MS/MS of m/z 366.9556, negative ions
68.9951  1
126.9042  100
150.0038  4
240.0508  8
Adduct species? [M-H]-. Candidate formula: C11H8F3IN2O. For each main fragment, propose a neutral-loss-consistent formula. 240.0508 C11H7F3N2O-; 150.0038 C4HF3N2O-; 126.9042 I-. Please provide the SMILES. Cc1cc(I)ccc1-n1[nH]c(C(F)(F)F)cc1=O. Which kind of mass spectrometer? Orbitrap ID-X. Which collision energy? NCE 60%.
